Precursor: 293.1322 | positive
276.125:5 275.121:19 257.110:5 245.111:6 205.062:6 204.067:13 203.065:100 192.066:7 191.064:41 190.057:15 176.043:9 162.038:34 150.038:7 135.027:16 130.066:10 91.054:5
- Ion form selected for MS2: [M+H]+
- Which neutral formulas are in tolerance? C15H20N2O2S (+1.3 ppm), C12H18F6O (-4.3 ppm), C8H17FN8OS (+6.6 ppm), C16H21O3P (+7.2 ppm); 30 CHNOPSFCl formulas within 10 ppm
- Assigned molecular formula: C15H20N2O2S
- Identify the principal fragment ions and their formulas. 275.121 C15H19N2OS+, 257.110 C15H17N2S+, 245.111 C14H17N2S+, 203.065 C11H11N2S+, 191.064 C10H11N2S+, 190.057 C10H10N2S+, 162.038 C9H8NS+
- Write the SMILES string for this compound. CN(CC(C)(CO)CO)c1ncc(-c2ccccc2)s1
- Instrument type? Bruker timsTOF Pro 2
- Collision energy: 40 eV
- Collision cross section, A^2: 167.3
